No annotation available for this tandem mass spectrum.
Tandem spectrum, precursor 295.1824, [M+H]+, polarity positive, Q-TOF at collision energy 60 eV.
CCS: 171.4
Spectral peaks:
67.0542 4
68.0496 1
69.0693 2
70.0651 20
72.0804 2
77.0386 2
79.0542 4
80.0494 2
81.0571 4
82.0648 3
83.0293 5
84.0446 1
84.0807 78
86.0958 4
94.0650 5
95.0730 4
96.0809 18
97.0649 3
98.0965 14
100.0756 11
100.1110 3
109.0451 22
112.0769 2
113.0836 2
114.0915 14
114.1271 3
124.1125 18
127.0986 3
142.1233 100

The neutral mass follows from [M+H]+ as 295.1824 - 1.0073 = 294.1751 Da.
Within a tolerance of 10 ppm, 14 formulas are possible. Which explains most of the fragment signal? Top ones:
C16H23FN2O2 +2.6 ppm, 100%
C19H22N2O +6.5 ppm, 92%
C9H20F2N8O +7.9 ppm, 93%
C16H23FN2O2 was retained as the molecular formula: +2.6 ppm, RDBE 6, best fragment agreement.
How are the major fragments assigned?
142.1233 C8H16NO+, loss of C8H8FNO
124.1125 C8H14N+, loss of C8H10FNO2
109.0451 C7H6F+, loss of C9H18N2O2; fluorobenzyl
98.0965 C6H12N+, loss of C10H12FNO2
96.0809 C6H10N+, loss of C10H14FNO2
84.0807 C5H10N+, loss of C11H14FNO2
70.0651 C4H8N+, loss of C12H16FNO2
Structure: C1(C)CN(C(C)C(=O)NCc2ccccc2F)CC(C)O1 (C16H23FN2O2).
